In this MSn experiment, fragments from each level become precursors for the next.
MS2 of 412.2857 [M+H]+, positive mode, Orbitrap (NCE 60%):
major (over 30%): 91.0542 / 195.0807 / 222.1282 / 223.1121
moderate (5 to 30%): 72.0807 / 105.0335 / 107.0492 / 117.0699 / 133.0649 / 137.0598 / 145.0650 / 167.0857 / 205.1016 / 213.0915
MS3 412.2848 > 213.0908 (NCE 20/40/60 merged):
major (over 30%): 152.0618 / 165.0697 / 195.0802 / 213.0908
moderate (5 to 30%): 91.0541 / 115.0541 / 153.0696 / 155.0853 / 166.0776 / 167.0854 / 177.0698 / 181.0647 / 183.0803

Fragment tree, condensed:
C26H38NO3+ -(C12H25NO)-> C14H13O2+
Molecular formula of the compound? C26H37NO3. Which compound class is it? Benzene and substituted derivatives / Diphenylmethanes. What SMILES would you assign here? CC(C)C(=O)Oc1ccc(CO)cc1C(CCN(C(C)C)C(C)C)c1ccccc1. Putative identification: Fesoterodine.
